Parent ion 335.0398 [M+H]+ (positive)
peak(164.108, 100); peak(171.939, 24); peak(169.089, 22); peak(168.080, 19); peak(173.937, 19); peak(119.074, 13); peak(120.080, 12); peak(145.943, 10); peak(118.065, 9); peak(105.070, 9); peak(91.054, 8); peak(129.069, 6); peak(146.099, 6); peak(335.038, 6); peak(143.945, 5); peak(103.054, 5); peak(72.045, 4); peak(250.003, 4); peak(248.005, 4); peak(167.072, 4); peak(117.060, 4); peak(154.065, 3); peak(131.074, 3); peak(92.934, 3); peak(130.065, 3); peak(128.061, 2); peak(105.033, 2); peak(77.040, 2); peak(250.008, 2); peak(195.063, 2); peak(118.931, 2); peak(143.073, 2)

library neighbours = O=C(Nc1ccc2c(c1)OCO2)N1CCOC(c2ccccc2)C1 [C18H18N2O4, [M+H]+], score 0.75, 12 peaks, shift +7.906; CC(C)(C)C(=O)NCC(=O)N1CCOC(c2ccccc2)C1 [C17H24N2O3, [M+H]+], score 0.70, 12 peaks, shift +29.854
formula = C15H15BrN2O2
fragments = 171.939 C5H3BrNO+, 164.108 C10H14NO+, 119.074 C8H9N+
groups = amide; benzene ring; morpholine; aryl bromide
smiles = O=C(c1cc(Br)c[nH]1)N1CCOC(c2ccccc2)C1
instrument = Bruker timsTOF Pro 2
collision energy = 20/40/60 eV combined
ccs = 167.8
